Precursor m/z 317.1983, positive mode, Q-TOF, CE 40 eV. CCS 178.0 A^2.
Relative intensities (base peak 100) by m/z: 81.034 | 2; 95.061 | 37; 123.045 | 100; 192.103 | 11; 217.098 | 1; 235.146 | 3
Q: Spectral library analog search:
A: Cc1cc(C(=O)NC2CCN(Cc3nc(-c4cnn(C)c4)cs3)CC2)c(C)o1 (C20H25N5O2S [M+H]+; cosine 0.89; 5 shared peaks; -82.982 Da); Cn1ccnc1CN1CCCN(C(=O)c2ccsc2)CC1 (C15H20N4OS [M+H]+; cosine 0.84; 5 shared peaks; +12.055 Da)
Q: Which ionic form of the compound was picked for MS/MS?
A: [M+H]+
Q: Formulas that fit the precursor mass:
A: C15H29N2O3P (-1.8 ppm), C17H24N4O2 (+3.5 ppm), C17H32OS2 (+5.0 ppm), C12H24F4N4O (+7.6 ppm); 19 CHNOPSFCl formulas within 10 ppm
Q: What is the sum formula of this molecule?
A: C17H24N4O2
Q: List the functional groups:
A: amide, tertiary amine, piperidine, furan, imidazole
Q: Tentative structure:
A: c1(C)cc(C(=O)NC2CCN(Cc3nccn3C)CC2)c(C)o1
